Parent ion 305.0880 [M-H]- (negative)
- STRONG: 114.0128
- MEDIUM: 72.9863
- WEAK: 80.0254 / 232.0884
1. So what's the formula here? C14H15FN4OS
2. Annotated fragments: 114.0128 C3H4N3S-
3. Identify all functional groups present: urea; benzene ring; aryl fluoride
4. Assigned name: 3-[1-(4-fluorophenyl)cyclobutyl]-1-(5-methyl-1,3,4-thiadiazol-2-yl)urea
5. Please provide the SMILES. Cc1nnc(NC(=O)NC2(c3ccc(F)cc3)CCC2)s1
6. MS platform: Bruker timsTOF Pro 2
7. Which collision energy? 40 eV
8. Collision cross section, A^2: 183.8
